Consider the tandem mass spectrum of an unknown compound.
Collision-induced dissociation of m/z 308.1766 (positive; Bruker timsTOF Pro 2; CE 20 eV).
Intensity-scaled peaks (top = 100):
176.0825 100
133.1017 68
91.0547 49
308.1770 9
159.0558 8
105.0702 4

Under [M+H]+, neutral M equals 308.1766 - 1.0073 = 307.1693 Da.
16 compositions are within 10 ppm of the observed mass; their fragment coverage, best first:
C16H22FN3O2 -0.9 ppm, 100%
C19H21N3O +2.8 ppm, 100%
C16H25N3OS -8.2 ppm, 100%
C14H21F4N3 +7.0 ppm, 53%
C12H18FN9 +7.8 ppm, 53%
Candidate C19H21N3O preferred (+2.8 ppm, RDBE 11); candidates such as C16H22FN3O2 achieve the same coverage only with more heteroatom kinds.
Fragment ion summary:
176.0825 C9H10N3O+, loss of C10H12
159.0558 C9H7N2O+, loss of C10H15N
133.1017 C10H13+, loss of C9H9N3O
105.0702 C8H9+, loss of C11H13N3O
91.0547 C7H7+, loss of C12H15N3O; benzyl/tropylium
Fragment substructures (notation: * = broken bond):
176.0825 *NCc1cc(=O)n2ccccc2n1
159.0558 *Cc1cc(=O)n2ccccc2n1
133.1017 *C(c1ccccc1)C(C)C
91.0547 *C(*)c1ccccc1
We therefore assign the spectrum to CC(C)C(NCc1cc(=O)n2ccccc2n1)c1ccccc1, a compound of formula C19H21N3O.
